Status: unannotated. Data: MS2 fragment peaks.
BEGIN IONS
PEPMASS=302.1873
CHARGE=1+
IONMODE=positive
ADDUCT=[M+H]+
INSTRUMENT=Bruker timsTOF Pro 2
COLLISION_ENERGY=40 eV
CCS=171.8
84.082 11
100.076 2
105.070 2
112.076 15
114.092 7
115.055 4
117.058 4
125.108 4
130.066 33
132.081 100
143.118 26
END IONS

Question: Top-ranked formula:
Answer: C17H23N3O2
Question: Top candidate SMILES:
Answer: C(=O)(NC)C1CCCN(C(=O)C2Cc3ccccc3CN2)C1
